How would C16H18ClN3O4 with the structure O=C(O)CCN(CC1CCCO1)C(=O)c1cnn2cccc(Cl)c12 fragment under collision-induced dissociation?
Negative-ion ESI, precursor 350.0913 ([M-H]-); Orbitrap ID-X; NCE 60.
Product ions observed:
115.0297 27 C7H3N2-
151.0062 100 C7H4ClN2-
157.0274 12
